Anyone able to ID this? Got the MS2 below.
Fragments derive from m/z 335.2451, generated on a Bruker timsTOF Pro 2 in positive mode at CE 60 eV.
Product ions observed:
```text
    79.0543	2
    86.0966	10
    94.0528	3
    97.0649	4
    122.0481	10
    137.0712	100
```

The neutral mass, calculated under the [M+H]+ assumption, is 335.2451 - 1.0073 = 334.2378 Da.
For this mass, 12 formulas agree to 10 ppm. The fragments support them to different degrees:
C11H30N10S +0.8 ppm, 22%
C18H30N4O2 +2.8 ppm, 100%
C13H31ClN8 +5.4 ppm, 96%
C11H27FN10O +7.4 ppm, 22%
C13H28F2N8 -8.0 ppm, 93%
Looks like C18H30N4O2 is the answer: fragments fit, +2.8 ppm, RDBE 6.
Working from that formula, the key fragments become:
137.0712 C7H9N2O+, loss of C11H22N2O
122.0481 C6H6N2O+, loss of C12H25N2O
97.0649 C6H9O+, loss of C12H22N4O
94.0528 C5H6N2+, loss of C13H25N2O2
86.0966 C5H12N+, loss of C13H19N3O2
Structural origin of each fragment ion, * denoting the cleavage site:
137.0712 *C(=O)c1cc(C(C)C)[nH]n1
97.0649 *CC1(*)CCOCC1
86.0966 *N1CCCCC1
The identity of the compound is C1CCCCN1C1(CNC(=O)c2cc(C(C)C)[nH]n2)CCOCC1, formula C18H30N4O2.
